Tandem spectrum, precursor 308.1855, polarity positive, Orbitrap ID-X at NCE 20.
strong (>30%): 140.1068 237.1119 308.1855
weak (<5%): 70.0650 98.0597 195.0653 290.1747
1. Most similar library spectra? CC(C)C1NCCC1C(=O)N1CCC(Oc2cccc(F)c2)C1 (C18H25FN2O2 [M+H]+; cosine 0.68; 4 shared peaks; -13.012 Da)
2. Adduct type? [M+H]+
3. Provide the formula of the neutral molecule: C17H25NO4
4. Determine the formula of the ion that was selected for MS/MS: C17H26NO4+
5. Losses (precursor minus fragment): C4H9N (pyrrolidine) to 237.1119
6. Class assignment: Carbonyl compounds
7. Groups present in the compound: ketone, methoxy, tertiary amine, benzene ring, pyrrolidine
8. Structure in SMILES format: COc1cc(OC)c(C(=O)CCCN2CCCC2)c(OC)c1
9. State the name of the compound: Buflomedil
